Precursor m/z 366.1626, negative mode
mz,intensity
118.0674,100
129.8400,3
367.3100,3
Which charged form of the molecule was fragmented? [M-H]-
What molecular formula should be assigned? C21H22FN3O2
Annotated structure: O=C(Nc1ccc(F)cc1)C(c1ccccc1)N1CCN(C2CC2)C(=O)C1
MS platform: Bruker timsTOF Pro 2
Which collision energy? 40 eV
CCS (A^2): 202.7
